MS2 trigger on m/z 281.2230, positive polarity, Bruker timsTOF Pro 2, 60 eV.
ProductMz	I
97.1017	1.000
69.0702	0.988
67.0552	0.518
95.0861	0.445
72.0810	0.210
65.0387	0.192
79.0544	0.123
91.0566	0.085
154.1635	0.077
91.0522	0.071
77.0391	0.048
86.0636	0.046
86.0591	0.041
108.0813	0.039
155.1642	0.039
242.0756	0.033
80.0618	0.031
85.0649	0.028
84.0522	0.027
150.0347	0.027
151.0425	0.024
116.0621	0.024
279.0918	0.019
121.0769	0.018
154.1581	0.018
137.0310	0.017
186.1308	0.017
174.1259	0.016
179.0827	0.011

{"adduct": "[M+H]+", "formula": "C16H28N2O2", "rdbe": "4", "smiles": "O=C(NC1CCOCC1)N(CC1CCCCC1)C1CC1", "name": "1-(cyclohexylmethyl)-1-cyclopropyl-3-(oxan-4-yl)urea"}
